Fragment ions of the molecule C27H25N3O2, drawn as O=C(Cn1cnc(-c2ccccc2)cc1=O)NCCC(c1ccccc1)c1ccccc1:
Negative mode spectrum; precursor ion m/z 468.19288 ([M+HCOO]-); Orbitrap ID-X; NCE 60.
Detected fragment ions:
+++, over 30%: 185.07182 [C11H9N2O-]	44.99779	41.99813 [CNO-]
++, 5 to 30%: 143.06122 [C9H7N2-]	171.05594 [C10H7N2O-]	142.06589 [C10H8N-]	158.06096 [C10H8NO-]
+, up to 5%: 157.07719 [C10H9N2-]	157.05374
